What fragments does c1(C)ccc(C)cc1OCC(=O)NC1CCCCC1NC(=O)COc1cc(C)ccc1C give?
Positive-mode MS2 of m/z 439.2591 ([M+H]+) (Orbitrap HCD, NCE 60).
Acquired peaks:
79.0539:12[C6H7+] 81.0696:65[C6H9+] 97.0883:5[C6H11N+] 98.0961:26[C6H12N+] 105.0696:29[C8H9+] 107.0853:10[C8H11+] 110.0962:47[C7H12N+] 123.0803:29[C8H11O+] 135.0803:100[C9H11O+] 138.1151:17[C8H14N2+] 139.0991:13[C8H13NO+] 163.0754:6[C10H11O2+]
